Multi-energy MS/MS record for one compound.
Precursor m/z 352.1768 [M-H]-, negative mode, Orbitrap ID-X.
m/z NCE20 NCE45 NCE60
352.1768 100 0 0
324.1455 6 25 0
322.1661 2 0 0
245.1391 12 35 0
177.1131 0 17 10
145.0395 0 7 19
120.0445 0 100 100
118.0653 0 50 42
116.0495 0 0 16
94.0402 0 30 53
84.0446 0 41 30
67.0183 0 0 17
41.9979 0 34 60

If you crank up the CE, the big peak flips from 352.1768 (C19H22N5O2-) to 120.0445 (C7H6NO-).
Fragments: 324.1455 C17H18N5O2-, 245.1391 C13H17N4O-, 177.1131 C9H13N4-, 120.0445 C7H6NO-, 118.0653 C8H8N-, 116.0495 C8H6N-, 94.0402 C4H4N3-, 84.0446 C4H6NO-
Formula: C19H23N5O2
Smiles: O=C(NC1CCCN(c2cccnn2)C1)C1CCOC1c1cccnc1
